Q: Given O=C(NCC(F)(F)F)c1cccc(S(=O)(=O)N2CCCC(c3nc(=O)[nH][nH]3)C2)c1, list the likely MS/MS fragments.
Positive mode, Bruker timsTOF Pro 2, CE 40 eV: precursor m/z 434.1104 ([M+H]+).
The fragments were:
416.1007 / 2;
396.0952 / 4;
353.0934 / 4;
335.0820 / 100;
287.1145 / 15;
202.0482 / 5;
168.9959 / 88;
167.0932 / 7;
166.0855 / 5;
165.0777 / 4;
153.0011 / 11;
151.0746 / 5;
121.0291 / 32;
120.0214 / 3;
105.0343 / 38;
93.0344 / 2;
83.0736 / 3;
77.0395 / 3
Collision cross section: 191.3
